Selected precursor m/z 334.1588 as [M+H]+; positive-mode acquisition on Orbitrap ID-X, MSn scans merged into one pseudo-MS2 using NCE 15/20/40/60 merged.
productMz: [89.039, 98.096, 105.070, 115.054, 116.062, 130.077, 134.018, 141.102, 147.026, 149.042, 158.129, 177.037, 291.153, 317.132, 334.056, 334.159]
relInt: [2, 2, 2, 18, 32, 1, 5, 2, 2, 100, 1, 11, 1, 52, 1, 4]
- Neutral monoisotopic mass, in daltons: 333.1511
- What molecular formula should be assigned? C17H23N3O2S
- Which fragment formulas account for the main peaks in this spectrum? 317.132 C17H21N2O2S+; 149.042 C9H9S+; 116.062 C9H8+
- Neutral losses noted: H3N (ammonia) to 317.132
- Structure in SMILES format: NC(=O)NCC1CCCN(C(=O)C2CCSc3ccccc32)C1
